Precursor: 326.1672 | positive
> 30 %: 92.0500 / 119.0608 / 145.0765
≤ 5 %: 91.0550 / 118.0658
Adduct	[M+H]+
Formula	C19H20FN3O
Smiles	Cc1cccn2cc(CN3CC(O)CC3c3cccc(F)c3)nc12
Instrument	Bruker timsTOF Pro 2
Collision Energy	60 eV
Ccs	173.8
